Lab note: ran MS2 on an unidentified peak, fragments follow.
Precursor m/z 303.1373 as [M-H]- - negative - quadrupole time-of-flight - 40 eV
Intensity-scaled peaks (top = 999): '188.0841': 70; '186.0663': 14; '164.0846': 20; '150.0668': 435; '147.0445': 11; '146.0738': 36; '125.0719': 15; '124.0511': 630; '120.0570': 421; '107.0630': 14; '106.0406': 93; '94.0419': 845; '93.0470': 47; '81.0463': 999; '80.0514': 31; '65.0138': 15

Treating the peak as [M-H]- leaves a neutral of 303.1373 + 1.0073 = 304.1446 Da.
formula_candidates=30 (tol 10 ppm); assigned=C14H17FN6O; error=-0.7 ppm; rdbe=9
Fragment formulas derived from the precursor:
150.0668 C7H8N3O-, loss of C7H8FN3
124.0511 C5H6N3O-, loss of C9H10FN3
120.0570 C6H6N3-, loss of C8H10FN3O
106.0406 C5H4N3-, loss of C9H12FN3O
81.0463 C4H5N2-, loss of C10H11FN4O
Cleavage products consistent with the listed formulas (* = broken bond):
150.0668 *C(*)CNC(=O)c1c[nH]c(C)n1
124.0511 *NC(=O)c1c[nH]c(C)n1
106.0406 *CN(*)c1cccnn1
81.0463 *c1c[nH]c(C)n1
Our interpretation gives N-{[(2S,4S)-4-fluoro-1-(pyridazin-3-yl)pyrrolidin-2-yl]methyl}-2-methyl-1H-imidazole-4-carboxamide (C14H17FN6O): Cc1nc(C(=O)NCC2CC(F)CN2c2cccnn2)c[nH]1
Stereo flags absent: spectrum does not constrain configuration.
